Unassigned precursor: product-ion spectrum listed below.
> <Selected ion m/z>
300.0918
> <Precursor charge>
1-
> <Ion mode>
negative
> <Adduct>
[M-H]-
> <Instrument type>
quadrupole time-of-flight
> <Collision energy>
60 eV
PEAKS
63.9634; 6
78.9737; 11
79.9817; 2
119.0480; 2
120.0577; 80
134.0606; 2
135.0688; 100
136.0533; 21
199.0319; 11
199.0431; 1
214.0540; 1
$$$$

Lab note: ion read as [M-H]-, so M = 300.0918 + 1.0073 = 301.0991 Da.
Taking C13H19NO5S from the 36 candidates at 10 ppm (+2.3 ppm error, RDBE 5).
Product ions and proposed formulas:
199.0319 C8H9NO3S-, loss of C5H9O2
120.0577 C8H8O-, loss of C5H10NO4S
78.9737 HNO2S-, loss of C13H17O3
63.9634 O2S-, loss of C13H18NO3
Matched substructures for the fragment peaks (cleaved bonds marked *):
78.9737 *NS(*)(=O)=O
All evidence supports C13H19NO5S with the connectivity COc1cc(C)c(S(=O)(=O)NC(C)(C)C(=O)O)cc1C.
